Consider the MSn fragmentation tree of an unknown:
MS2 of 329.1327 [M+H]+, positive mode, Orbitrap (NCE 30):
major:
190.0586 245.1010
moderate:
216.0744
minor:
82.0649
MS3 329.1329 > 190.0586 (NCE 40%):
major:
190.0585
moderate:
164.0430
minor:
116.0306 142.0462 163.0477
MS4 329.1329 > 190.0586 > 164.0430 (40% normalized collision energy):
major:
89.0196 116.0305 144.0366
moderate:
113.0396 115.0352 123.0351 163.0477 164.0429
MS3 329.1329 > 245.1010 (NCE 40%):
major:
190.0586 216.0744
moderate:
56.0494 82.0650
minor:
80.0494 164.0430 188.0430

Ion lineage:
C13H16F3N6O+ -(C6H9N3O)-> C7H7F3N3+ -(C2H2)-> C5H5F3N3+
C13H16F3N6O+ -(C3H4N2O)-> C10H12F3N4+
From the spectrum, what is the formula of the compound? C13H15F3N6O. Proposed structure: Cc1nnc(CN2CCN(c3ccc(C(F)(F)F)nn3)CC2)o1.
